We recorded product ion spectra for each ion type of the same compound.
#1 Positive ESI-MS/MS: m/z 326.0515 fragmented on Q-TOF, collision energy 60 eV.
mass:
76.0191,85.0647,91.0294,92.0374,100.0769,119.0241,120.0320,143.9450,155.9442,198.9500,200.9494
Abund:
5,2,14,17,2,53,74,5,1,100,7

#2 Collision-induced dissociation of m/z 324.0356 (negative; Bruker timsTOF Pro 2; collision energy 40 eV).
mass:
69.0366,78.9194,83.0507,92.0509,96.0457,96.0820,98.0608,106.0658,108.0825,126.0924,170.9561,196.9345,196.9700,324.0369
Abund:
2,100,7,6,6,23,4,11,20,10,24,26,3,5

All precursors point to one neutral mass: 325.0442 from 326.0515 as [M+H]+, 325.0429 from 324.0356 as [M-H]-.
Which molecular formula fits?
C13H16BrN3O2
What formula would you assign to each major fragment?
from the [M+H]+ precursor, 198.9500 C6H4BrN2O+; 120.0320 C6H4N2O+; 119.0241 C6H3N2O+; 92.0374 C5H4N2+; 91.0294 C5H3N2+
What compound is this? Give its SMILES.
C1OCCN(C(=O)Nc2cncc(Br)c2)CC12CC2
